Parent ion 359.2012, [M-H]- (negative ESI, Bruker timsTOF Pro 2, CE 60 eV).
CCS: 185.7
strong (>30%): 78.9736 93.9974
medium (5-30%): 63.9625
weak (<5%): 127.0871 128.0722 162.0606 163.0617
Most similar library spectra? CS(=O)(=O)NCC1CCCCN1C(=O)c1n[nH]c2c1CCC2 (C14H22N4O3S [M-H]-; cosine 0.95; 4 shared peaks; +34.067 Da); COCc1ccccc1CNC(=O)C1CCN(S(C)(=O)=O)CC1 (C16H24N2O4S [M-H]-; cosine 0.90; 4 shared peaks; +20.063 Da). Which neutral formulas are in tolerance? C17H32N2O4S (+0.5 ppm), C23H27F3 (+5.5 ppm), C17H32F4OS (-7.0 ppm); 37 CHNOPSFCl formulas within 10 ppm. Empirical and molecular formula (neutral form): C17H32N2O4S. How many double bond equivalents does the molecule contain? 3. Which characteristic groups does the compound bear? amide, alcohol, sulfonamide, piperidine. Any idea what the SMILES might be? CC1CC(C)(C)CC(CO)(NC(=O)C2CCN(S(C)(=O)=O)CC2)C1.
